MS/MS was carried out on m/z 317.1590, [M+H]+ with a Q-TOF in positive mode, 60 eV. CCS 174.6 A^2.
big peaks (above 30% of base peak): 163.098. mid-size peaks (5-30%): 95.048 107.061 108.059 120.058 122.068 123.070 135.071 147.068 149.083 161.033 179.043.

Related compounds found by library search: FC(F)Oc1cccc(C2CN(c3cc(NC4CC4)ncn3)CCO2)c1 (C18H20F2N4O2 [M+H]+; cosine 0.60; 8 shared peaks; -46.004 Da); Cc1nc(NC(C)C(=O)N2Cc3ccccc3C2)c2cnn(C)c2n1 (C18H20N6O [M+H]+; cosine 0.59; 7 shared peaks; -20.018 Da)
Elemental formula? C14H19F3N4O
In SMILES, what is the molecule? CC1(C)CN(c2cc(NC3CC3)ncn2)CC(C(F)(F)F)O1
